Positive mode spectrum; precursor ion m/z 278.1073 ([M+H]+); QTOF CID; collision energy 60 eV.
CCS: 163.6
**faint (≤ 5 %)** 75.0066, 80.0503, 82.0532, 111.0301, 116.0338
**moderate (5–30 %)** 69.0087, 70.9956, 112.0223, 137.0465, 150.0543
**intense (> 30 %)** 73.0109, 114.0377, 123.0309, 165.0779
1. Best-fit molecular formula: C12H15N5OS
2. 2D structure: Cc1nc(C)c(C(=O)Nc2nnc3n2CCCC3)s1
